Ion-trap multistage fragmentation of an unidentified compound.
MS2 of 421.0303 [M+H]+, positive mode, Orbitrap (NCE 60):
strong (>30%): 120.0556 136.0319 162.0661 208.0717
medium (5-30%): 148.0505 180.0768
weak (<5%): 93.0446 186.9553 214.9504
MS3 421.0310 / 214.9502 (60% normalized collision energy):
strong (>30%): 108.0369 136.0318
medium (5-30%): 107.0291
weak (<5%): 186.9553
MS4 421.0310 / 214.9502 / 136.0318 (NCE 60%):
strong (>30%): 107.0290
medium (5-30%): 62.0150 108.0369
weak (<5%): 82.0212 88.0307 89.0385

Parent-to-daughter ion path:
C17H15BrFN4O3+, minus C9H10N4O2 gives C8H5BrFO+, minus Br gives C8H5FO+
Formula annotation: C17H14BrFN4O3. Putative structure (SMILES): Cc1oc(-c2cnn(C)c2)nc1C(=O)NC1COc2cc(F)c(Br)cc21.
